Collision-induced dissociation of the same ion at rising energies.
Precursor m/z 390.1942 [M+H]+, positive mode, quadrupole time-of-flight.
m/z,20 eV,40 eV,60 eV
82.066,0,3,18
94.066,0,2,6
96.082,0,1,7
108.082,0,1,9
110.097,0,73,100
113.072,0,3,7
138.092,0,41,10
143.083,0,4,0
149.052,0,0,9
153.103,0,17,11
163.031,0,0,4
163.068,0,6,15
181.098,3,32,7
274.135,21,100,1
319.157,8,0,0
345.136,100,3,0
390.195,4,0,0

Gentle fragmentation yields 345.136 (C17H18FN4O3+) as the main ion, while stronger fragmentation makes 110.097 (C7H12N+) the main ion.
- Deduce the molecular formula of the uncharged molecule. C19H24FN5O3
- Structure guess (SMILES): CCNC(=O)NC(=O)C(C)N1CCCC(c2nc(-c3ccc(F)cc3)no2)C1
- Putative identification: 3-ethyl-1-(2-{3-[3-(4-fluorophenyl)-1,2,4-oxadiazol-5-yl]piperidin-1-yl}propanoyl)urea
